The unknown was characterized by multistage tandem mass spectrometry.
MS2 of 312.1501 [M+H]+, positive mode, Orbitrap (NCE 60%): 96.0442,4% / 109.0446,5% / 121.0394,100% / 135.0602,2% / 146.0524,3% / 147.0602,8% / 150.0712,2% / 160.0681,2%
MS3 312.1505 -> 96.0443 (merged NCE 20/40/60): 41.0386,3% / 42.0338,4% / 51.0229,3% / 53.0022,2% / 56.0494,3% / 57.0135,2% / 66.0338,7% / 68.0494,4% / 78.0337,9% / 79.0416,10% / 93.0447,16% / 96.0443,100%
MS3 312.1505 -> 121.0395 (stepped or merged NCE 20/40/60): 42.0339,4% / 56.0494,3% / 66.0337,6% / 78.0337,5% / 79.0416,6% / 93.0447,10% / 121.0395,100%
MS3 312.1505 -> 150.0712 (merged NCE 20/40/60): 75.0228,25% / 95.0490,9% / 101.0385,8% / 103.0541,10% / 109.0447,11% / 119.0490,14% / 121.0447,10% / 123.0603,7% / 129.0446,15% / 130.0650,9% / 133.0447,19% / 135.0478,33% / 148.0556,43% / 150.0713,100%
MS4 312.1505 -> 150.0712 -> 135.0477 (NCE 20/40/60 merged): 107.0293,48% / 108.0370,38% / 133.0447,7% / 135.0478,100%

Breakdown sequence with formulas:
C18H19FN3O+ -(C13H13FN2)-> C5H6NO+
C18H19FN3O+ -(C12H14FN)-> C6H5N2O+
1. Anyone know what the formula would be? C18H18FN3O
2. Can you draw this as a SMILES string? O=C(Nc1ccncc1)N1CCC(=Cc2ccccc2F)CC1
